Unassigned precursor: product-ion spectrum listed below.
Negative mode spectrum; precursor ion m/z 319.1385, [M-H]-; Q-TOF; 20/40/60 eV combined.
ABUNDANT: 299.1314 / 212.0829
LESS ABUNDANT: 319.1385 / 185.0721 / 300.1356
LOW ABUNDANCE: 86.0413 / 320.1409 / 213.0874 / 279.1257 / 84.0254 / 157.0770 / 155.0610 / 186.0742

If [M-H]- is correct, the neutral compound is 319.1385 + 1.0073 = 320.1458 Da.
Formula: C16H18F2N4O, +2.8 ppm, RDBE 9 (one of 35 candidates at 10 ppm).
Product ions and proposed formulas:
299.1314 C16H16FN4O-, loss of hydrogen fluoride (FH)
212.0829 C12H10N3O-, loss of C4H7F2N
185.0721 C11H9N2O-, loss of C5H8F2N2
86.0413 C4H5FN-, loss of C12H12FN3O
Fragments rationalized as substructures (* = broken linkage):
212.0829 *C(=O)Nc1cnn(-c2ccc(C)cc2C)c1
Record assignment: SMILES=Cc1ccc(-n2cc(NC(=O)N3CCC(F)(F)C3)cn2)c(C)c1; formula=C16H18F2N4O
